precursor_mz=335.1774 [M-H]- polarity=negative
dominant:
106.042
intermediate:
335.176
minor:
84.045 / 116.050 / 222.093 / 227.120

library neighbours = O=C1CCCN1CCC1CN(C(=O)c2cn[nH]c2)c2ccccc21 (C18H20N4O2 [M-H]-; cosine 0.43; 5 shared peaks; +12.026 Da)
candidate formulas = C21H24N2O2 (+2.7 ppm), C16H24F4N2O (+6.5 ppm), C15H29ClN2O4 (+9.2 ppm); 32 CHNOPSFCl formulas within 10 ppm
formula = C21H24N2O2
fragments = 222.093 C15H12NO-, 106.042 C7H6O-
rdbe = 11
groups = lactam; phenol; aniline nitrogen; benzene ring
smiles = O=C1CCCN1CCC1CN(Cc2cccc(O)c2)c2ccccc21
instrument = Bruker timsTOF Pro 2
collision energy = 40 eV
ccs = 180.8
